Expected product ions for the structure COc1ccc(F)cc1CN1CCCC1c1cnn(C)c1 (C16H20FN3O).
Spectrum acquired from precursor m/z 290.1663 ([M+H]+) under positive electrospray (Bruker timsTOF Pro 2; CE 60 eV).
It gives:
m/z 83.0296; 38% | 89.0389; 4% | 91.0546; 3% | 95.0606; 4% | 109.0453; 100%.
